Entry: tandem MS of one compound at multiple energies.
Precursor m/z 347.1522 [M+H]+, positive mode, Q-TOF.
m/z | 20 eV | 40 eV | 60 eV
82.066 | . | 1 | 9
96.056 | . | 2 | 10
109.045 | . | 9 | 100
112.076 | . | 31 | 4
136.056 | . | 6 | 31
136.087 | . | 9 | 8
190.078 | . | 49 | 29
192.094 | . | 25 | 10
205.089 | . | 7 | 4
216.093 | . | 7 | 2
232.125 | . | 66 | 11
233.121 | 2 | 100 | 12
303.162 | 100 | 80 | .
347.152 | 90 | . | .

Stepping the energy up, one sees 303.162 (C16H20FN4O+) lose its lead to 109.045 (C7H6F+).
fragments: 303.162 C16H20FN4O+; 233.121 C12H14FN4+; 192.094 C10H11FN3+; 190.078 C10H9FN3+; 112.076 C6H10NO+; 109.045 C7H6F+; 96.056 C4H6N3+
formula: C17H19FN4O3
smiles: CC(C)(C(=O)O)C(=O)N1CCn2c(Cc3ccccc3F)nnc2C1
